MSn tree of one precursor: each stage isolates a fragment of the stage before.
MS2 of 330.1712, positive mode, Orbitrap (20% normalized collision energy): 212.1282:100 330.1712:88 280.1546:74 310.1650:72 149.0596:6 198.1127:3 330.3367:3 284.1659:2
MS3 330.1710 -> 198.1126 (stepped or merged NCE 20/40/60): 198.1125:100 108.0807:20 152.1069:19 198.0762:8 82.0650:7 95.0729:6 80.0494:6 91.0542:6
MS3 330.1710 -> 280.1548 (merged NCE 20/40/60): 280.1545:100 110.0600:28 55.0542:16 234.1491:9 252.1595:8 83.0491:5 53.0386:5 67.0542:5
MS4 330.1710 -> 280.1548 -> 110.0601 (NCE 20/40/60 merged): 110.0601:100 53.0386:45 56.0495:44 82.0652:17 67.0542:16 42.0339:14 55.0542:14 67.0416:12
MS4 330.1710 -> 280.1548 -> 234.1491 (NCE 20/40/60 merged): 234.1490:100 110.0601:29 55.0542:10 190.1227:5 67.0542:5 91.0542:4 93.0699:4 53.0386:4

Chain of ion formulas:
C16H25FNO5+ -(C6H9FO2)-> C10H16NO3+
C16H25FNO5+ -(CH3FO)-> C15H22NO4+ -(C9H14O3)-> C6H8NO+
C16H25FNO5+ -(CH3FO)-> C15H22NO4+ -(CH2O2)-> C14H20NO2+
Fragmented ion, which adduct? [M+H]+. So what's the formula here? C16H24FNO5. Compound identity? (2R,5S)-5-[1-(4-fluorooxane-4-carbonyl)piperidin-4-yl]oxolane-2-carboxylic acid. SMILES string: O=C(O)C1CCC(C2CCN(C(=O)C3(F)CCOCC3)CC2)O1.
